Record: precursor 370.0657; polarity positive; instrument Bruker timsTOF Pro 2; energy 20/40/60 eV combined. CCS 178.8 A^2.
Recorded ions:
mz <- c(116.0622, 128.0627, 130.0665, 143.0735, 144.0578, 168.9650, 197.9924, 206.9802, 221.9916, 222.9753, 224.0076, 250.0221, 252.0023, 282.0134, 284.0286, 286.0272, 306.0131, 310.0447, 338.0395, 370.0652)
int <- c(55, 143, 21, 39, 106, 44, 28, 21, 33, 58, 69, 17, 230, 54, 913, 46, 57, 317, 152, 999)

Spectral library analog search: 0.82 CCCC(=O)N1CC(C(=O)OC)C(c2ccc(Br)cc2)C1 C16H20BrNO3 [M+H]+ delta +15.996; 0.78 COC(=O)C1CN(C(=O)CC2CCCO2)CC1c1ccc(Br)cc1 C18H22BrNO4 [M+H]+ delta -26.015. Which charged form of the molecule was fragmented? [M+H]+. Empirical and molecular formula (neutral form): C16H20BrNO4. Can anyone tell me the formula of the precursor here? C16H21BrNO4+. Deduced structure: c1(C2CN(C(=O)C(C)OC)CC2C(=O)OC)ccc(Br)cc1.
